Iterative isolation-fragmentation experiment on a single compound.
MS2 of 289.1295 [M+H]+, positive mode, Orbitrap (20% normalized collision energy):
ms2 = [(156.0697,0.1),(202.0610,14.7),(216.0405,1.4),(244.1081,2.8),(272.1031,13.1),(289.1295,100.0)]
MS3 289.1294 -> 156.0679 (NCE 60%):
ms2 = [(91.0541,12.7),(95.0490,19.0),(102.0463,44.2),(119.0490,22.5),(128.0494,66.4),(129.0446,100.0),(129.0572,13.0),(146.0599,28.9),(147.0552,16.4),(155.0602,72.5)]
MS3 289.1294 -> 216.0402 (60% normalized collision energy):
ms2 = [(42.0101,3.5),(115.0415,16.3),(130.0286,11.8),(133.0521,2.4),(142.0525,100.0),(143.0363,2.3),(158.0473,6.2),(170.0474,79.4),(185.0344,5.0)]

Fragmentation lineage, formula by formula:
C14H17N4O3+ -(C4H9N2O3)-> C10H8N2+
formula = C14H16N4O3
smiles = CC(C)(CNc1ccnc2c([N+](=O)[O-])cccc12)C(N)=O
